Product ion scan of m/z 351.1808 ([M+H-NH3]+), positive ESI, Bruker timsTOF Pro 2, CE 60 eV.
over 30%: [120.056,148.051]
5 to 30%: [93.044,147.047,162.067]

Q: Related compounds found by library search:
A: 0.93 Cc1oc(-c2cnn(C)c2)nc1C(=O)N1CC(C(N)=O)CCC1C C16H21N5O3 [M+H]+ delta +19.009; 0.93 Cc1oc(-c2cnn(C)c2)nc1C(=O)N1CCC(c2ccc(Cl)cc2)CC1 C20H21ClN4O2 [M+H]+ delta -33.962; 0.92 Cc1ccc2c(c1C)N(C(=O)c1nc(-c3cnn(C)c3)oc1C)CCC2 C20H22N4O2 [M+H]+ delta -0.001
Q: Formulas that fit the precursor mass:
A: C17H29ClF3N3 (-0.4 ppm), C20H25N5O2 (-2.0 ppm), C17H31F2NO3S (+2.2 ppm), C18H24F3N5 (+4.6 ppm); 33 CHNOPSFCl formulas within 10 ppm
Q: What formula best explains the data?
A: C20H25N5O2
Q: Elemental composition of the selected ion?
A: C20H23N4O2+
Q: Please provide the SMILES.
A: Cc1oc(-c2cnn(C)c2)nc1C(=O)NCC(N)c1ccc(C(C)C)cc1
